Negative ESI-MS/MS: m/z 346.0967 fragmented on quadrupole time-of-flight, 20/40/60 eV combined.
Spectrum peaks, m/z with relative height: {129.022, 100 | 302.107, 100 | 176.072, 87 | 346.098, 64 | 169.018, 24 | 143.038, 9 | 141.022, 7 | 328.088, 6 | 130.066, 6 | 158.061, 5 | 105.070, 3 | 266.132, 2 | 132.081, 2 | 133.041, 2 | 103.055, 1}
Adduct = [M-H]-
Formula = C17H18ClN3O3
Smiles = Cc1nn(CC(=O)N2Cc3ccccc3CC2C(=O)O)c(C)c1Cl
